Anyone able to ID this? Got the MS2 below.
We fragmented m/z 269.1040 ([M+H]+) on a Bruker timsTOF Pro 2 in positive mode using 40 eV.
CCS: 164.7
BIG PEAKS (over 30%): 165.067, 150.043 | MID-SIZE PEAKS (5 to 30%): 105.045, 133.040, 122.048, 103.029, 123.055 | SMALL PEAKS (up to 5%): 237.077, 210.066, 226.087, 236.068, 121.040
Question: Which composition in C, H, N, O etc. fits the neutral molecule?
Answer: C14H12N4O2
Question: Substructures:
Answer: amide; methoxy; nitrile; pyridine
Question: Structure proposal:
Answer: COc1ccc(NC(=O)c2ccc(C#N)cn2)c(C)n1
